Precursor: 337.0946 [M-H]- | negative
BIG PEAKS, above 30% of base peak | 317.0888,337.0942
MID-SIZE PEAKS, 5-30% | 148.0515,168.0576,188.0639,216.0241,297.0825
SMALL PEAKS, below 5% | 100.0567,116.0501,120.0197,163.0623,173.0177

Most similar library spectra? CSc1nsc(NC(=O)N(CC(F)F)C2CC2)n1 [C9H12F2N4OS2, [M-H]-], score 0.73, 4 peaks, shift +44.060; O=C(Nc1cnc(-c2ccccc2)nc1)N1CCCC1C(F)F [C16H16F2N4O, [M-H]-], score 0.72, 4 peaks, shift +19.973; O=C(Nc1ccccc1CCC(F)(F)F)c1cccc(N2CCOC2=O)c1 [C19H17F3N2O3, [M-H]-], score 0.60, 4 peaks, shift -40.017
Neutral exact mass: 338.1013
Molecular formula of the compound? C15H16F2N4OS
Parent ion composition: C15H15F2N4OS-
Determine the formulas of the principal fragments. 317.0888 C15H14FN4OS-; 297.0825 C15H13N4OS-; 216.0241 C10H6N3OS-
Q: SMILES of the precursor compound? O=C(Nc1nnc(Cc2ccccc2)s1)N1CCCC1C(F)F
Compound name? (2S)-N-(5-benzyl-1,3,4-thiadiazol-2-yl)-2-(difluoromethyl)pyrrolidine-1-carboxamide
Instrument: Bruker timsTOF Pro 2
Which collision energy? 20/40/60 eV combined
Collision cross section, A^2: 183.4
